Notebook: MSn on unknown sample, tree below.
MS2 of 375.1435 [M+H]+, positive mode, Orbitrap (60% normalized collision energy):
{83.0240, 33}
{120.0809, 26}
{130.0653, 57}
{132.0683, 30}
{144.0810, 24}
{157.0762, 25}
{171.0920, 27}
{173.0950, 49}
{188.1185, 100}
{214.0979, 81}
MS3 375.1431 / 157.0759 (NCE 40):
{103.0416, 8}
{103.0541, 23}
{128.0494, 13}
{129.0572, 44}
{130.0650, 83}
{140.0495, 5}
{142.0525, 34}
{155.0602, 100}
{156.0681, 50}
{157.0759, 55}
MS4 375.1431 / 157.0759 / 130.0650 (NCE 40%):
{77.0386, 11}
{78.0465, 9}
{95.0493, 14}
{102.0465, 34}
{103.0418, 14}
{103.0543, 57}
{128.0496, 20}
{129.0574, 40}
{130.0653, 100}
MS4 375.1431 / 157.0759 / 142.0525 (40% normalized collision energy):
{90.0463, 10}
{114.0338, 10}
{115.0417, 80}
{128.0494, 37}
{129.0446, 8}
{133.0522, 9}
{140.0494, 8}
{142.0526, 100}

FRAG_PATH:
C19H18F3N4O+, minus C9H9F3N2O gives C10H9N2+, minus CHN gives C9H8N+
C19H18F3N4O+, minus C9H9F3N2O gives C10H9N2+, minus CH3 gives C9H6N2+
Q: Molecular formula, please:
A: C19H17F3N4O
Q: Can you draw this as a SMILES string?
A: c1(C)nn(C)c(NC(=O)NCc2cc(F)c(F)c(F)c2)c1-c1ccccc1
Q: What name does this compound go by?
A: 3-(1,3-dimethyl-4-phenyl-1H-pyrazol-5-yl)-1-[(3,4,5-trifluorophenyl)methyl]urea
